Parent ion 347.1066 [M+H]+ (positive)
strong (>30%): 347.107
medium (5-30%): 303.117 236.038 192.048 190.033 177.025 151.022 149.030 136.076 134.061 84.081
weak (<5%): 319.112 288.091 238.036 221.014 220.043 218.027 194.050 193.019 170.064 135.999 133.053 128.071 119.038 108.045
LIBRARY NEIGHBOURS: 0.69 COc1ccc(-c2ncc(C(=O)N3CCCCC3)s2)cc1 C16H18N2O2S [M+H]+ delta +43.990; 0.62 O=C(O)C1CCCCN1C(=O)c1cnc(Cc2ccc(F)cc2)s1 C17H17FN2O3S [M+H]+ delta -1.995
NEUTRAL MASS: 346.0987
CANDIDATE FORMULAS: C17H18N2O4S (+1.7 ppm), C10H13ClF2N10 (+3.5 ppm), C12H19ClN6O2S (+4.2 ppm), C10H12F6N6O (+4.8 ppm), C10H10F4N10 (-9.5 ppm); 93 CHNOPSFCl formulas within 10 ppm
FORMULA: C17H18N2O4S
GROUPS: carboxylic acid, amide, methoxy, benzene ring, piperidine, thiazole
SMILES: COc1ccc(-c2ncc(C(=O)N3CCCCC3C(=O)O)s2)cc1
INSTRUMENT: Bruker timsTOF Pro 2
COLLISION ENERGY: stepped 20/40/60 eV
CCS: 184.4
